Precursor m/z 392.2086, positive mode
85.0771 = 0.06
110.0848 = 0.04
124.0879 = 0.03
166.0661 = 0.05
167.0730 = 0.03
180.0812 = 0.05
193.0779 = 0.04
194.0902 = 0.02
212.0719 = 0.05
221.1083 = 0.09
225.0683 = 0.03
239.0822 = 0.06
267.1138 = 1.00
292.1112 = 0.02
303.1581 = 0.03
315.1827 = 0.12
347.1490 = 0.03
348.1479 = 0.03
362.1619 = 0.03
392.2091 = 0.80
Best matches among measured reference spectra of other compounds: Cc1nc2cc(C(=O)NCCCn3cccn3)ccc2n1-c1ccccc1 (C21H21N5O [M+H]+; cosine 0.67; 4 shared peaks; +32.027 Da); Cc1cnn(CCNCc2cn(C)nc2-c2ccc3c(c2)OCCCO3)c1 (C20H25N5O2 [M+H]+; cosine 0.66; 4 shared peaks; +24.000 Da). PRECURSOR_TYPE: [M+H]+. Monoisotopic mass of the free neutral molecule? 391.2008. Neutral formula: C22H25N5O2. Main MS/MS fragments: 267.1138 C16H15N2O2+; 239.0822 C14H11N2O2+; 221.1083 C15H13N2+; 180.0812 C13H10N+; 166.0661 C12H8N+. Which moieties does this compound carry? carboxylic acid, tertiary amine, benzene ring, pyridine, imidazole. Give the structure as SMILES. CCN1CC(=Cc2cnc(N(C)C)n2C)c2nc3ccccc3c(C(=O)O)c2C1. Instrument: Bruker timsTOF Pro 2. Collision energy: stepped 20/40/60 eV. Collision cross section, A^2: 204.2.
